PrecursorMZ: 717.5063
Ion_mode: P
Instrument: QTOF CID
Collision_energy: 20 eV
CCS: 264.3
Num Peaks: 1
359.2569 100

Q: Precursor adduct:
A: [2M+H]+
Q: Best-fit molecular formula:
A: C19H30N6O
Q: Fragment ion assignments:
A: 359.2569 C19H31N6O+
